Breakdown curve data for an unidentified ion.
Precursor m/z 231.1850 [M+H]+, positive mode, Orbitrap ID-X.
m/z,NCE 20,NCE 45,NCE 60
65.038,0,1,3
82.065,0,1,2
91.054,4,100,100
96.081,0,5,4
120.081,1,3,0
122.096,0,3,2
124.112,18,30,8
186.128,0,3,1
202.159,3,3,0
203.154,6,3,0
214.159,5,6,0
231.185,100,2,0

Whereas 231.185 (C15H23N2+) is the most intense fragment under gentle conditions, 91.054 (C7H7+) prevails under harsh ones.
- Top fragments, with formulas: 124.112 C8H14N+; 91.054 C7H7+
- From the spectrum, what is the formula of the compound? C15H22N2
- Give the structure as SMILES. c1ccc(CN2CCCCC23CCNC3)cc1
